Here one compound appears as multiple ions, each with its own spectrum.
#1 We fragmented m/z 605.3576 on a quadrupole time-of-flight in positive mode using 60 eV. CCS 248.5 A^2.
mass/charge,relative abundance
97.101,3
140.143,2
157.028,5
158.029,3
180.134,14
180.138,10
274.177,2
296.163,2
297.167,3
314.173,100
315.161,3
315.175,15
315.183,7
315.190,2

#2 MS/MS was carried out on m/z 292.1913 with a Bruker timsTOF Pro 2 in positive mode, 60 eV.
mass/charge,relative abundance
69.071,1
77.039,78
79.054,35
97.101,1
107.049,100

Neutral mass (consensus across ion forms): 291.1842 from 605.3576 as [2M+Na]+; 291.1840 from 292.1913 as [M+H]+
So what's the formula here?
C17H25NO3
Peak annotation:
from the [2M+Na]+ precursor, 314.173 C17H25NNaO3+; 180.138 C11H18NO+; 157.028 C10H5O2+
What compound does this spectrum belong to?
N-(cyclohexylmethyl)-N-(2-hydroxyethyl)-2-(2-hydroxyphenyl)acetamide
Q: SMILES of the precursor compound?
O=C(Cc1ccccc1O)N(CCO)CC1CCCCC1
